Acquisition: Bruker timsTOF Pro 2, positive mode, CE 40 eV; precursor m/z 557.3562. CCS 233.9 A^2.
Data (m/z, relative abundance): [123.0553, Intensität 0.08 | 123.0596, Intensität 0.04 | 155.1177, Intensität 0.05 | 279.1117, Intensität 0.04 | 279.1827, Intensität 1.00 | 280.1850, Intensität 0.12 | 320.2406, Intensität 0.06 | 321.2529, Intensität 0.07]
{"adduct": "[2M+H]+", "neutral_mass": "278.1743", "fragments": "279.1827 C14H23N4O2+; 155.1177 C8H15N2O+; 123.0553 C6H7N2O+", "formula": "C14H22N4O2", "rdbe": "6", "groups": "amide, tertiary amine, piperidine, morpholine, pyrazole", "smiles": "Cc1nn(C)cc1C(=O)N1CCOC2CCN(C)CC21"}
